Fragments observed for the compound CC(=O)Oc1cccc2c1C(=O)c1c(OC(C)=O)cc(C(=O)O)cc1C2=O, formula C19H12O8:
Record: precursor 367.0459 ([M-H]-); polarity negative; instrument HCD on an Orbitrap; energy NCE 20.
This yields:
strong (>30%): 281.0441
medium (5-30%): 239.0340 257.0445 263.0338 299.0548 305.0442 323.0547
weak (<5%): 367.0444
